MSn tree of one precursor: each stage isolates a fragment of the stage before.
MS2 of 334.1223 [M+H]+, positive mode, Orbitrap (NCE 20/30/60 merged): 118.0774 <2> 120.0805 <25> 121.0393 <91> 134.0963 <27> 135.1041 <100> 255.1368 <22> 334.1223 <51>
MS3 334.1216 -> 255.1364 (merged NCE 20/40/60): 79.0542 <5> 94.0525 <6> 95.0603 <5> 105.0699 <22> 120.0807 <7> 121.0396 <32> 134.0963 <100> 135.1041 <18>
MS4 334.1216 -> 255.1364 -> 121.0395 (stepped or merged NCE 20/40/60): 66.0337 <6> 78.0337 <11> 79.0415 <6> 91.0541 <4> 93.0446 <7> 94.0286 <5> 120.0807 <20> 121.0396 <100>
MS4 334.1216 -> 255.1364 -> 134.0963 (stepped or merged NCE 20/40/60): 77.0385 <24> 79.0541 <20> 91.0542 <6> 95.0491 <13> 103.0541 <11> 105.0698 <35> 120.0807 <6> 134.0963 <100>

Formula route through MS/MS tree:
C16H20N3O3S+ -(CH3O2S)-> C15H17N3O+ -(C9H12N)-> C6H5N2O+
C16H20N3O3S+ -(CH3O2S)-> C15H17N3O+ -(C6H5N2O)-> C9H12N+
FORMULA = C16H19N3O3S
SMILES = Cc1ccc(C)c(N(CC(=O)Nc2cccnc2)S(C)(=O)=O)c1
